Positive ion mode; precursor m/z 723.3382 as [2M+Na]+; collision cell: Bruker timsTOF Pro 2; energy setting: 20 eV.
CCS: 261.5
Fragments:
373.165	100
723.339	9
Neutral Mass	350.1743
Formula	C20H22N4O2
